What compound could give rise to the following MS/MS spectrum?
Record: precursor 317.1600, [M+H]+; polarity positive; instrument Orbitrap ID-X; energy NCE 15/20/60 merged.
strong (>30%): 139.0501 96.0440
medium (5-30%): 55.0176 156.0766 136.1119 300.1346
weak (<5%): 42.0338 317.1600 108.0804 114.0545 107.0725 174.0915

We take [M+H]+, so the intact neutral weighs 317.1600 - 1.0073 = 316.1527 Da.
The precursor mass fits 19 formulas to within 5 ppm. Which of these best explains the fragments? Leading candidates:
C11H21ClN8O +0.1 ppm, 88%
C10H21N8O2P +0.7 ppm, 98%
C9H17FN10O2 +2.3 ppm, 98%
C16H20N4O3 -2.6 ppm, 100%
Since C16H20N4O3 explains more fragment intensity than any rival, it was chosen (-2.6 ppm, RDBE 9).
Proposed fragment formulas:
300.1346 C16H18N3O3+, loss of ammonia (H3N)
156.0766 C6H10N3O2+, loss of C10H11NO
139.0501 C6H7N2O2+, loss of C10H14N2O
136.1119 C9H14N+, loss of C7H7N3O3
42.0338 C2H4N+, loss of C14H17N3O3
Substructures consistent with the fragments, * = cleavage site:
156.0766 *NCc1cn(C)c(=O)[nH]c1=O
139.0501 *Cc1cn(C)c(=O)[nH]c1=O
136.1119 *Nc1ccc(CC)c(C)c1
Everything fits c1(NC(=O)NCc2cn(C)c(=O)[nH]c2=O)ccc(CC)c(C)c1, a C16H20N4O3 molecule.
